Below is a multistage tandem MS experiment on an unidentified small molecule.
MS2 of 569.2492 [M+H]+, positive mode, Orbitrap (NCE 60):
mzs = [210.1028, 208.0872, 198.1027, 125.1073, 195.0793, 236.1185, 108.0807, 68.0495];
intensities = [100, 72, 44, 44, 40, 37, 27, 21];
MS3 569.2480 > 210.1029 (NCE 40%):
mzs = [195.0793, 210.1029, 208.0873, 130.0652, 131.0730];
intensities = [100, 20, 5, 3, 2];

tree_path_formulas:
C29H32F3N6O3+ -(C16H20F3N3O3)-> C13H12N3+
Determine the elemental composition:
C29H31F3N6O3
Class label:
Benzene and substituted derivatives / Benzoic acids and derivatives
Q: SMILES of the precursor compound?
n1cc(-c2ncccn2)ccc1C1(O)CCC(NC2CCN(C(=O)CNC(=O)c3cccc(C(F)(F)F)c3)C2)CC1
